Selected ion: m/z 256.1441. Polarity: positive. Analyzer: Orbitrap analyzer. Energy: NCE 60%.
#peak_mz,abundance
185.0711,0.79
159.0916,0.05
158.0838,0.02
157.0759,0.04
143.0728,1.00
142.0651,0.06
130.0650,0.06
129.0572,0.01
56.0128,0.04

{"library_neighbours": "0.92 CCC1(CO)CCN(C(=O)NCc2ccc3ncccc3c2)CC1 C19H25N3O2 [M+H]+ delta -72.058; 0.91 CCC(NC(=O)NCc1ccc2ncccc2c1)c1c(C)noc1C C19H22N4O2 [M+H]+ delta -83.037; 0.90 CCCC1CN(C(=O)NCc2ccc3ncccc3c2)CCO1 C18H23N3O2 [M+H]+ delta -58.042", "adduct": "[M+H]+", "formula": "C15H17N3O", "fragments": "185.0711 C11H9N2O+; 159.0916 C10H11N2+; 157.0759 C10H9N2+; 143.0728 C10H9N+; 142.0651 C10H8N+; 130.0650 C9H8N+; 56.0128 C2H2NO+", "smiles": "O=C(NCc1ccc2ncccc2c1)NCC1CC1"}
